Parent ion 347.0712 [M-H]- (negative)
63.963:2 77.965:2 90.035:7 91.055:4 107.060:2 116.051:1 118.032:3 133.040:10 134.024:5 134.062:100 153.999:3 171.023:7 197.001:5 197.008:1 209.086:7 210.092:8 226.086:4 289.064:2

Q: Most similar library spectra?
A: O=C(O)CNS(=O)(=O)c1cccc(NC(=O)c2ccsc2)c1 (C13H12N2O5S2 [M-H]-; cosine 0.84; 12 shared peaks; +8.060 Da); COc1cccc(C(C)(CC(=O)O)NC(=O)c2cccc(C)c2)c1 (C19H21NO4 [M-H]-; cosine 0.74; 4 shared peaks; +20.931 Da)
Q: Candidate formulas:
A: C16H16N2O5S (+1.4 ppm), C11H17ClN6O3S (+3.8 ppm), C10H17N6O4PS (+4.4 ppm), C13H14F2N2O7 (+4.5 ppm), C17H17FN2OS2 (+5.3 ppm); 114 CHNOPSFCl formulas within 10 ppm
Q: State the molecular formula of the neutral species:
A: C16H16N2O5S
Q: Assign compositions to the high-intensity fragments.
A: 210.092 C14H12NO-, 209.086 C14H11NO-, 197.001 C7H5N2O3S-, 171.023 C6H7N2O2S-, 134.062 C8H8NO-, 91.055 C7H7-, 90.035 C6H4N-
Q: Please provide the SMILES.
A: Cc1ccccc1C(=O)Nc1cccc(S(=O)(=O)NCC(=O)O)c1
Q: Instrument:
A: Bruker timsTOF Pro 2
Q: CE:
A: 60 eV
Q: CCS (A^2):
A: 176.5
